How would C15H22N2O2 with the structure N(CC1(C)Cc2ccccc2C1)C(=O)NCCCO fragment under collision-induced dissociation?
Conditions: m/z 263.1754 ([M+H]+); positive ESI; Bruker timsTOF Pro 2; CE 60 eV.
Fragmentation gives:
strong (>30%): 91.055 [C7H7+] 105.071 [C8H9+] 115.055 [C9H7+] 117.071 [C9H9+] 128.063 [C10H8+] 129.071 [C10H9+]
medium (5-30%): 103.055 [C8H7+] 130.079 [C10H10+]
Collision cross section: 161.2
